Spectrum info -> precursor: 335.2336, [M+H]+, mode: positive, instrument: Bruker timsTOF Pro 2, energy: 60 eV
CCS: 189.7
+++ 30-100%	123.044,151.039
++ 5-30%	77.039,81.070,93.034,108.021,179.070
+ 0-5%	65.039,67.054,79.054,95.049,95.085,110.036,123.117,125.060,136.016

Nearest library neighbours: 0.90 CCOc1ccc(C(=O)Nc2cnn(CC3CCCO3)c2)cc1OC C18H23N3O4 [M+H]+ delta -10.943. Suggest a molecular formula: C19H30N2O3. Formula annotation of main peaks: 151.039 C8H7O3+; 123.044 C7H7O2+; 93.034 C6H5O+; 81.070 C6H9+; 77.039 C6H5+. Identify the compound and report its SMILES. CCOc1ccc(C(=O)NC2CC(C)(C)NC(C)(C)C2)cc1OC.
